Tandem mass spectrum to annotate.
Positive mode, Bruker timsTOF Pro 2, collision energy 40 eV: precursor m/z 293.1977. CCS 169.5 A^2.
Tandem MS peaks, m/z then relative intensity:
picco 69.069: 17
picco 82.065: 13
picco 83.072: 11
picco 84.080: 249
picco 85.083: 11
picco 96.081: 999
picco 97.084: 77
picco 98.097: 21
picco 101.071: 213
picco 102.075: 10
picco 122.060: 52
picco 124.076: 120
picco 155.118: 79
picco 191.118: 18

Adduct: [M+H]+
Formula: C15H24N4O2
Groups: amide; methoxy; secondary amine; tertiary amine; pyridine; piperidine
Smiles: CNC(=O)CN1CCC(NCc2cccc(OC)n2)CC1
